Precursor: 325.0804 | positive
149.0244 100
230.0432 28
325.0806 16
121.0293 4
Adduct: [M+H]+
Candidate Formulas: C15H11F3N2O3 (+2.9 ppm), C9H13FN4O8 (+4.3 ppm), C10H17F4O5P (-5.7 ppm), C9H12F3N6O2P (+6.1 ppm); 90 CHNOPSFCl formulas within 10 ppm
Formula: C15H11F3N2O3
Fragments: 230.0432 C10H7F3NO2+, 149.0244 C8H5O3+
Smiles: O=C(c1cccc2c1OCO2)N(CC(F)(F)F)c1ccccn1
Instrument: Bruker timsTOF Pro 2
Collision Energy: 20/40/60 eV combined
